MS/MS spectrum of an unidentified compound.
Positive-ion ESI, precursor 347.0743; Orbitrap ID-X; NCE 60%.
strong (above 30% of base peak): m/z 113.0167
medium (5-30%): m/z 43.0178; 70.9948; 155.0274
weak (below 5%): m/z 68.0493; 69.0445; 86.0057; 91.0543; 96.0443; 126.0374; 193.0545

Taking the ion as [M+H]+, the neutral mass is 347.0743 - 1.0073 = 346.0670 Da.
Mass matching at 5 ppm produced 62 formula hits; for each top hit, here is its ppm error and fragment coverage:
C14H14N6OS2 -0.1 ppm, 100%
C8H13F3N6O4S -0.2 ppm, 100%
C15H20Cl2N2OS -0.9 ppm, 100%
C11H12F2N6O3S +3.1 ppm, 100%
Candidate C14H14N6OS2 preferred (-0.1 ppm, RDBE 11); candidates such as C8H13F3N6O4S achieve the same coverage only with more heteroatom kinds.
With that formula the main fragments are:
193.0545 C8H9N4S+, loss of C6H6N2OS
155.0274 C6H7N2OS+, loss of C8H8N4S
113.0167 C4H5N2S+, loss of C10H10N4OS
86.0057 C3H4NS+, loss of C11H11N5OS
43.0178 C2H3O+, loss of C12H12N6S2
Likely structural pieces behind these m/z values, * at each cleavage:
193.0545 *Sc1nnc(-c2ccncc2)n1C
155.0274 *Cc1csc(NC(C)=O)n1
113.0167 *Cc1csc(N*)n1
86.0057 *c1csc(*)n1
Structure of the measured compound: N-[4-({[4-methyl-5-(pyridin-4-yl)-4H-1,2,4-triazol-3-yl]sulfanyl}methyl)-1,3-thiazol-2-yl]acetamide, C14H14N6OS2, CC(=O)Nc1nc(CSc2nnc(-c3ccncc3)n2C)cs1.
